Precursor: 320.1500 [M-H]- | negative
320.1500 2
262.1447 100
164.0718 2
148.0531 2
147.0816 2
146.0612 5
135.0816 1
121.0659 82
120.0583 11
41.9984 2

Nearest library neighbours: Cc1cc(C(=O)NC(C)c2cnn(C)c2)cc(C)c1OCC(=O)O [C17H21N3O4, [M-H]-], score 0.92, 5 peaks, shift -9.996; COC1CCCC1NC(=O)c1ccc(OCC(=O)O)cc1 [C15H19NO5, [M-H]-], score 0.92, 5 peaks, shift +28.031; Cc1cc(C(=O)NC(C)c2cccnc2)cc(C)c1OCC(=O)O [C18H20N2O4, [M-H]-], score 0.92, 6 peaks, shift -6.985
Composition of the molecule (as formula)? C17H23NO5
Best-matching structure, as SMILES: Cc1cc(C(=O)NC(C)C2CCCO2)cc(C)c1OCC(=O)O
Instrument: Orbitrap ID-X, MSn scans merged into one pseudo-MS2
CE: NCE 15/20/40/60 merged
